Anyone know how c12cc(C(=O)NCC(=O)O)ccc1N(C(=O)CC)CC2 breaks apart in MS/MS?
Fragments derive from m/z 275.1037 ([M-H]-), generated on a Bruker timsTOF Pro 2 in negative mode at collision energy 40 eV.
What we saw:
strong (>30%): 174.092
medium (5-30%): 118.067 146.062 148.075 171.057 173.071 229.100
weak (<5%): 202.084
